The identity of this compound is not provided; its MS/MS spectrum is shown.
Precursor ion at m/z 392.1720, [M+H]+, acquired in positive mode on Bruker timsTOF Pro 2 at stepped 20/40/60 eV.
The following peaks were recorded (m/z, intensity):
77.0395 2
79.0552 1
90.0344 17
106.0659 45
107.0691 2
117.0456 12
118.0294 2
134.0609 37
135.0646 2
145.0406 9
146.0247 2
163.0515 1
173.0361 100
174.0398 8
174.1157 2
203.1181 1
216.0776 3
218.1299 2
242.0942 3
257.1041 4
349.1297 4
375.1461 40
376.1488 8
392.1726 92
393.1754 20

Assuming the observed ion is [M+H]+, M is 392.1720 - 1.0073 = 391.1647 Da.
We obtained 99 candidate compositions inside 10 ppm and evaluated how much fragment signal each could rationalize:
C12H23FN9O3P +0.4 ppm, 91%
C21H21N5O3 +0.7 ppm, 89%
C18H22FN5O4 -2.2 ppm, 91%
C15H22N9O2P +3.4 ppm, 91%
Rather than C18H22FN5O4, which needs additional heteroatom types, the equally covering C21H21N5O3 is selected (+0.7 ppm, RDBE 14).
Assigned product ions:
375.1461 C21H19N4O3+, loss of ammonia (H3N)
173.0361 C9H5N2O2+, loss of C12H17N3O
145.0406 C8H5N2O+, loss of C13H17N3O2
134.0609 C8H8NO+, loss of C13H14N4O2
117.0456 C7H5N2+, loss of C14H17N3O3
106.0659 C7H8N+, loss of C14H14N4O3
90.0344 C6H4N+, loss of C15H18N4O3
Output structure c1(-c2ncon2)ccc(C(=O)N2CCN(Cc3ccc(C(N)=O)cc3)CC2)cc1, formula C21H21N5O3.
